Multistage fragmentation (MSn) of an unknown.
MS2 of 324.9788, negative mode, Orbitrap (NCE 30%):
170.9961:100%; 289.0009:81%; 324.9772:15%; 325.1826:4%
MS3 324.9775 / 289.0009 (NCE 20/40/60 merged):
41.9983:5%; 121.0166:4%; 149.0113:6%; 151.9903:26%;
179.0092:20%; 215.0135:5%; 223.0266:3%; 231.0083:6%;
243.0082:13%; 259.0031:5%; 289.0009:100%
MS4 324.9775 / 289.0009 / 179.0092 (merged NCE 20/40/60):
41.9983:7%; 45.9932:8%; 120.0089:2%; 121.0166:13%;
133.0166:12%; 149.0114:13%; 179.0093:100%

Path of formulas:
C13H7Cl2N2O4-, minus ClH gives C13H6ClN2O4-
- What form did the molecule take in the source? [M-H]-
- Deduce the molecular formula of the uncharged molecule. C13H8Cl2N2O4
- Resolved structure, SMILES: O=C(Nc1ccc([N+](=O)[O-])cc1Cl)c1cc(Cl)ccc1O
- Proposed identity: niclosamide
